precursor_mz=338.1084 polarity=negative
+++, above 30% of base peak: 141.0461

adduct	[M-H]-
formula	C17H17N5OS
precursor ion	C17H16N5OS-
smiles	CCn1nccc1CCSc1nnc(-c2c[nH]c3ccccc23)o1
name	3-(5-{[2-(1-ethyl-1H-pyrazol-5-yl)ethyl]sulfanyl}-1,3,4-oxadiazol-2-yl)-1H-indole
instrument	Bruker timsTOF Pro 2
collision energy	stepped 20/40/60 eV
ccs	180.1
